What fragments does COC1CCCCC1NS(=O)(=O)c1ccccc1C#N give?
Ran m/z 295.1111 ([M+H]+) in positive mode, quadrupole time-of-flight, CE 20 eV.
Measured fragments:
- 79.055=5% = C6H7+
- 81.070=94% = C6H9+
- 83.086=3% = C6H11+
- 113.097=100% = C7H13O+
- 183.023=82% = C7H7N2O2S+
- 185.021=6%
- 263.086=5% = C13H15N2O2S+
- 295.111=25% = C14H19N2O3S+
Ion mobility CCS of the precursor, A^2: 159.8
